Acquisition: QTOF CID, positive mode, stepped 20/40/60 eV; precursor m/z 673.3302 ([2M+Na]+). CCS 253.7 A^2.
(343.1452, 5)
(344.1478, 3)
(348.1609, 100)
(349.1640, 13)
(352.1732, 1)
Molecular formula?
C17H27NO3S
